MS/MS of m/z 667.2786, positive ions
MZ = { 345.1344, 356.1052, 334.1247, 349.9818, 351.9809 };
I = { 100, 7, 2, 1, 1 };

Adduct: [2M+Na]+
Formula: C15H19FN4O3
Instrument: Bruker timsTOF Pro 2
Collision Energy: stepped 20/40/60 eV
Ccs: 243.8
